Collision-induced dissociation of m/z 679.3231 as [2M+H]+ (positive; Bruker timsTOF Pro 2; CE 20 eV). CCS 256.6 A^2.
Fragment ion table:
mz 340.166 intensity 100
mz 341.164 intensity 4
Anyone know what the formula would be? C19H21N3O3.
